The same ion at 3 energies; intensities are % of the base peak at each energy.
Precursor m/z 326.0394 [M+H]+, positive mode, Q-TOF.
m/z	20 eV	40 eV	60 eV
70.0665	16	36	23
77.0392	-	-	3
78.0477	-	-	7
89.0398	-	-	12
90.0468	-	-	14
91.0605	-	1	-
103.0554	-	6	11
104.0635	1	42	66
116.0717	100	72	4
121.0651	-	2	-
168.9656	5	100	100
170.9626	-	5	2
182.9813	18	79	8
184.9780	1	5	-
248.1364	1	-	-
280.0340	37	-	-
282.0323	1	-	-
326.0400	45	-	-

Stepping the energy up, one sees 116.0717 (C5H10NO2+) lose its lead to 168.9656 (C7H6Br+).
FORMULA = C14H16BrNO3
SMILES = O=C(O)C1CCCN1C(=O)CCc1ccc(Br)cc1
